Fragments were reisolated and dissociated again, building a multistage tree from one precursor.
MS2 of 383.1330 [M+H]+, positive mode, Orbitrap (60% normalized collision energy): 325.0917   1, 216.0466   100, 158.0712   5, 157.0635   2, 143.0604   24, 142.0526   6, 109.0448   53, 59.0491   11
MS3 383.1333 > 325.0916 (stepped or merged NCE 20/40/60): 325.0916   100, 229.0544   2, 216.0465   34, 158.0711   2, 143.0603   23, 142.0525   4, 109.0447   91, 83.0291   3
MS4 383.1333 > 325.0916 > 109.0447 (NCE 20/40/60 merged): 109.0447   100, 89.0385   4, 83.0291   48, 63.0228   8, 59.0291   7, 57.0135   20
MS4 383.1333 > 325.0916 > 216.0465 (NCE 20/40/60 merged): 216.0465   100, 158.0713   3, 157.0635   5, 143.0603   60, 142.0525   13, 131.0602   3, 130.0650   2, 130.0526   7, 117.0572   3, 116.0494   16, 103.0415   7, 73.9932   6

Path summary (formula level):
C20H20FN4OS+ -(C3H6O)-> C17H14FN4S+ -(C10H8N4S)-> C7H6F+
C20H20FN4OS+ -(C3H6O)-> C17H14FN4S+ -(C7H6F)-> C10H8N4S+
Deduce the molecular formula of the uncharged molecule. C20H19FN4OS
Inferred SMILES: c12ccccc1c(-c1nnc(SCc3ccccc3F)n1CCOC)c[nH]2
